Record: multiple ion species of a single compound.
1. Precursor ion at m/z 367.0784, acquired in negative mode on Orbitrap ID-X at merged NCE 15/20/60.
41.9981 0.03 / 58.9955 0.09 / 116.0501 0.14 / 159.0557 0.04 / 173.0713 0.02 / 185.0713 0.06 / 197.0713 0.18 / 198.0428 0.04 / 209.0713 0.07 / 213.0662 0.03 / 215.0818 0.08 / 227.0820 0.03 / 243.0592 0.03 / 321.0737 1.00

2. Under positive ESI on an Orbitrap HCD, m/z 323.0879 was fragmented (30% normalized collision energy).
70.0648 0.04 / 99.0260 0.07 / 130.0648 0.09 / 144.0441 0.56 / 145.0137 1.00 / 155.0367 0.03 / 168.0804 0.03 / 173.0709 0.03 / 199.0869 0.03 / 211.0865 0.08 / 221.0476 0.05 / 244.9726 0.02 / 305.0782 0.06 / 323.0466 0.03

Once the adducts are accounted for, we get 322.0802 from 367.0784 as [M+HCOO]-, 322.0806 from 323.0879 as [M+H]+.
FORMULA	C15H18N2O2S2
FRAGMENTS	from the [M+HCOO]- precursor, 321.0737 C15H17N2O2S2-; 215.0818 C12H11N2O2-; 197.0713 C12H9N2O-; 116.0501 C8H6N-; 58.9955 C2H3S-
SMILES	OC1(CNC(=O)c2cc3ccccc3[nH]2)CSCCSC1
